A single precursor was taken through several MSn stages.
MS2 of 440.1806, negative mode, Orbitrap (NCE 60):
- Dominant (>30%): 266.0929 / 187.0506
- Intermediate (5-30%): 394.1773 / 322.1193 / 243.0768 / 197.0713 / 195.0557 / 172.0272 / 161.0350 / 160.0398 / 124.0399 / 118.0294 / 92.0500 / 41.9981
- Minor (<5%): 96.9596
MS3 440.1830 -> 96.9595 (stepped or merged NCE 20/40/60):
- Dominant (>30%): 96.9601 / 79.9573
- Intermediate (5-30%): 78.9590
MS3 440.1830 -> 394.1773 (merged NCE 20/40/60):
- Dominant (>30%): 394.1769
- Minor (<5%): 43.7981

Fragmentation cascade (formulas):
C23H26N3O6- -(CH2O2)-> C22H24N3O4-
Adduct: [M+HCOO]-
Formula: C22H25N3O4
Smiles: CCOC1CC(NC(=O)c2cccc(NC(=O)c3cccnc3)c2)C12CCCO2
